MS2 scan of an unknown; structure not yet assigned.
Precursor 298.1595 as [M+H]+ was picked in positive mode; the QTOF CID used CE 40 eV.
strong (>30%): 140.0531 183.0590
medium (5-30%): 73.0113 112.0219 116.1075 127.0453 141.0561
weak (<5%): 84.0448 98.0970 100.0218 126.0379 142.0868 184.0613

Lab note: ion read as [M+H]+, so M = 298.1595 - 1.0073 = 297.1522 Da.
10 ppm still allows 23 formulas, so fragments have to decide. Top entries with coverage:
C14H23N3O2S +3.8 ppm, 95%
C9H21F2N7S -8.4 ppm, 65%
C19H23NS -9.7 ppm, 65%
The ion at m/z 183.0590 discriminates the candidates: C14H23N3O2S gives C8H11N2OS+, while C19H23NS offers no subformula.
Most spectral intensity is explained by C14H23N3O2S; it sits at +3.8 ppm with RDBE 5.
Fragments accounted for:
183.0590 C8H11N2OS+, loss of C6H13NO
140.0531 C7H10NS+, loss of C7H14N2O2
127.0453 C6H9NS+, loss of C8H15N2O2
116.1075 C6H14NO+, loss of C8H10N2OS
112.0219 C5H6NS+, loss of C9H18N2O2
Interpreted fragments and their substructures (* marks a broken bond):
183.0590 *C(=O)NCC(C)c1ncc(C)s1
140.0531 *CC(C)c1ncc(C)s1
127.0453 *C(C)c1ncc(C)s1
116.1075 *N1CC(C)OC(C)C1
Confirmed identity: 2,6-dimethyl-N-[2-(5-methyl-1,3-thiazol-2-yl)propyl]morpholine-4-carboxamide, C14H23N3O2S, Cc1cnc(C(C)CNC(=O)N2CC(C)OC(C)C2)s1
